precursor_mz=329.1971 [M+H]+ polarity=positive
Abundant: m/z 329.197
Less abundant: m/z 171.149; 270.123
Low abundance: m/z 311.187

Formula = C18H24N4O2
Precursor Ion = C18H25N4O2+
Fragments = 311.187 C18H23N4O+, 270.123 C15H16N3O2+, 171.149 C9H19N2O+
Neutral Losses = H2O (water) to 311.187
Rdbe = 9
Smiles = CCCNC(=O)C1CCCN(C(=O)Cc2ccc3cn[nH]c3c2)C1
Name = 1-[2-(1H-indazol-6-yl)acetyl]-N-propylpiperidine-3-carboxamide
Instrument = Orbitrap ID-X
Collision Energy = 15% (normalized)
